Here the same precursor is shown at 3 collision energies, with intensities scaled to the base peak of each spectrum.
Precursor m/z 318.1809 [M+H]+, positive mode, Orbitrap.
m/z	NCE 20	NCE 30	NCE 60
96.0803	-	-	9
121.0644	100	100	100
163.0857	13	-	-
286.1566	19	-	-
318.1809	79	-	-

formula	C17H23N3O3
smiles	COCC1(c2nc(Cc3ccc(OC)cc3)no2)CCNCC1
